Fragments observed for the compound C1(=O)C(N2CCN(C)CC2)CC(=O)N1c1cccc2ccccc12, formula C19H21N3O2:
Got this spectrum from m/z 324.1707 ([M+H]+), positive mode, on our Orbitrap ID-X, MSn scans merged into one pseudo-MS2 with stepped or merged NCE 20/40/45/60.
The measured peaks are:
- 5-30%: 58.065 [C3H8N+] / 70.065 [C4H8N+] / 98.084 [C5H10N2+] / 127.123 [C7H15N2+] / 182.060 [C12H8NO+] / 224.071 [C14H10NO2+]
- 30-100%: 101.107 [C5H13N2+] / 324.170 [C19H22N3O2+]
